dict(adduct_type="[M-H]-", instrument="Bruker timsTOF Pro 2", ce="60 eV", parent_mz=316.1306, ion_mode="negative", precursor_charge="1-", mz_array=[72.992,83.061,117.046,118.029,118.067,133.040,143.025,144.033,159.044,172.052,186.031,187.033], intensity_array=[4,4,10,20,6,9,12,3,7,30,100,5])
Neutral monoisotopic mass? 317.1376. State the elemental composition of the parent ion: C16H18N3O4-. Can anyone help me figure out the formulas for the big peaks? 186.031 C9H4N3O2-; 172.052 C9H6N3O-; 118.029 C7H4NO-. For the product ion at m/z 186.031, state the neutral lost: C7H14O2. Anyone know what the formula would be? C16H19N3O4. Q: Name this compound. N-{4-[3-(propan-2-yl)-1,2,4-oxadiazol-5-yl]phenyl}-1,4-dioxane-2-carboxamide. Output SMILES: CC(C)c1noc(-c2ccc(NC(=O)C3COCCO3)cc2)n1.
